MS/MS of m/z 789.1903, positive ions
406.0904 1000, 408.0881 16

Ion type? [2M+Na]+
Which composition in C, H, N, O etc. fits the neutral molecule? C18H19F2NO4S
Instrument: Bruker timsTOF Pro 2
CE: 20 eV
CCS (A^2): 257.1
